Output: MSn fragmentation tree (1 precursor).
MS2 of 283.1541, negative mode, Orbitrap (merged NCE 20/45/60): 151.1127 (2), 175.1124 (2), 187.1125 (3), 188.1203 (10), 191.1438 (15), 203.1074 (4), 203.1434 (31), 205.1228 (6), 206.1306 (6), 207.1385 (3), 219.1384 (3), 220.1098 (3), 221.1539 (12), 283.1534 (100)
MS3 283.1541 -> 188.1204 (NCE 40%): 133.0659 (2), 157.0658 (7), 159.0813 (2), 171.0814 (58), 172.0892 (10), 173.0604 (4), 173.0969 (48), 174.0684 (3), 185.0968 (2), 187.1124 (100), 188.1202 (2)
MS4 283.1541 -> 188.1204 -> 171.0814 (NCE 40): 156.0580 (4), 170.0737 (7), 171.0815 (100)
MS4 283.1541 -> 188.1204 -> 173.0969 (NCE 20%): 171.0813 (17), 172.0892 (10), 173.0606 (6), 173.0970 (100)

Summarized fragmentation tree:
C15H23O5- -(C2H7O4)-> C13H16O- -(CH5)-> C12H11O-
C15H23O5- -(C2H7O4)-> C13H16O- -(CH3)-> C12H13O-
adduct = [M-H]-
formula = C15H24O5
smiles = CC1(C)CCCC2(C)C1C(O)C=C(CO)C2(O)C(=O)O
